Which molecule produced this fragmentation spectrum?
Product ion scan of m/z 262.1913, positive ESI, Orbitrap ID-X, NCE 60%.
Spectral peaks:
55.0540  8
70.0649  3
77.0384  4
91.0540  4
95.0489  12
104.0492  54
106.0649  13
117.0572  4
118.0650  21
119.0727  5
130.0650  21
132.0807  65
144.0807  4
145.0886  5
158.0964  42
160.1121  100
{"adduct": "[M+H]+", "neutral_mass": "261.1841", "precursor_ion": "C15H24N3O+", "fragments": "160.1121 C11H14N+; 132.0807 C9H10N+; 104.0492 C7H6N+", "diagnostic_ions": "77.0384 = phenyl", "formula": "C15H23N3O", "rdbe": "6", "groups": "aniline nitrogen, urea, benzene ring, piperidine", "smiles": "CCNC(=O)N(C)C1CCCN(c2ccccc2)C1"}
